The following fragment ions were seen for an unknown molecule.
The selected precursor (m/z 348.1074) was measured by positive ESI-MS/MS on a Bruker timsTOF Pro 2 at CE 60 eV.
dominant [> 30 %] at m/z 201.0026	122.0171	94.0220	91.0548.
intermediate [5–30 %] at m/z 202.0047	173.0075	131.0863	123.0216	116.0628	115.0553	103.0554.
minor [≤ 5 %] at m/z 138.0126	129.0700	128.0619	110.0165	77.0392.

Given [M+H]+, one obtains M = 348.1074 - 1.0073 = 347.1001 Da.
Taking C18H18FNO3S from the 80 candidates at 10 ppm (+2.8 ppm error, RDBE 10).
How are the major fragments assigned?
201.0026 C8H6FO3S+, loss of C10H13N
173.0075 C7H6FO2S+, loss of C11H13NO
138.0126 C7H6OS+, loss of C11H13FNO2
129.0700 C10H9+, loss of C8H10FNO3S
128.0619 C10H8+, loss of C8H11FNO3S
122.0171 C7H3FO+, loss of C11H16NO2S
94.0220 C6H3F+, loss of C12H16NO3S
The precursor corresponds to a C18H18FNO3S species with structure CS(=O)(=O)c1ccc(F)c(C(=O)N2CCC(c3ccccc3)C2)c1.
